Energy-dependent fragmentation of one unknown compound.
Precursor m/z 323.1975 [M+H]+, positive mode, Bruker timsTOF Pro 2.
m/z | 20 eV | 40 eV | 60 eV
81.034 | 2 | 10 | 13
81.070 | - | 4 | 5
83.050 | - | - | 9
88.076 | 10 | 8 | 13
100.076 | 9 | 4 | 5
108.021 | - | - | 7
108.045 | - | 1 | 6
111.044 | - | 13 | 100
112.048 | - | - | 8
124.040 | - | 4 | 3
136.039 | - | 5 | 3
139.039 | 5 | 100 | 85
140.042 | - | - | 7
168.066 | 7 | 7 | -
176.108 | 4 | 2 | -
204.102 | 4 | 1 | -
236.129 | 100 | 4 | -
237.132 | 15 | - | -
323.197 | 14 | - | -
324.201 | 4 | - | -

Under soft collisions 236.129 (C13H18NO3+) leads; under hard collisions 111.044 (C6H7O2+) leads.
- What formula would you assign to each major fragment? 236.129 C13H18NO3+; 139.039 C7H7O3+; 111.044 C6H7O2+; 88.076 C4H10NO+; 81.034 C5H5O+
- Write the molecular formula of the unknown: C17H26N2O4
- Output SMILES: C1COCCN1C1(C)CCN(C(=O)c2ccc(COC)o2)CC1
